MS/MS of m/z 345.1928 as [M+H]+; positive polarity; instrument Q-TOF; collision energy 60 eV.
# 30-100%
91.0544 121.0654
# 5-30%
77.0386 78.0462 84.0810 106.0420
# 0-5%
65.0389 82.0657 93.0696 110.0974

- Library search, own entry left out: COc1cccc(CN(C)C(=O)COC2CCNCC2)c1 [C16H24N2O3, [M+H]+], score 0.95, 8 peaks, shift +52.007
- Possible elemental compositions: C11H30ClN6O2P (-0.3 ppm), C18H24N4O3 (+2.0 ppm), C12H26F2N4O5 (-4.7 ppm), C10H29ClN8OS (-5.3 ppm); 43 CHNOPSFCl formulas within 10 ppm
- Chemical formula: C18H24N4O3
- Which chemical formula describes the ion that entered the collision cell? C18H25N4O3+
- Anything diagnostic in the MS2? 91.0544 = benzyl/tropylium; 84.0810 = tetrahydropyridinium (piperidine type); 77.0386 = phenyl
- Which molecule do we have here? 2-[(3-methoxyphenyl)methoxy]-1-[3-(1H-1,2,4-triazol-1-yl)piperidin-1-yl]propan-1-one
- Report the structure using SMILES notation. COc1cccc(COC(C)C(=O)N2CCCC(n3cncn3)C2)c1
